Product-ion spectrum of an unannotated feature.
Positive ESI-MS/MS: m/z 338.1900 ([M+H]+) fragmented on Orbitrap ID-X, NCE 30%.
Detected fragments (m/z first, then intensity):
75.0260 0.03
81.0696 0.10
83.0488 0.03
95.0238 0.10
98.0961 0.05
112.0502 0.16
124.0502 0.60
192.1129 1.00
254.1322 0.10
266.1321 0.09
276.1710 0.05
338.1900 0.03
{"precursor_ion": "C17H28N3O2S+", "fragments": "254.1322 C12H20N3OS+; 192.1129 C10H14N3O+; 124.0502 C5H6N3O+; 95.0238 C4H3N2O+; 81.0696 C6H9+", "formula": "C17H27N3O2S", "rdbe": "6", "smiles": "CCSC1CCCCN(C(=O)c2ccn(C3CCOCC3)n2)C1"}
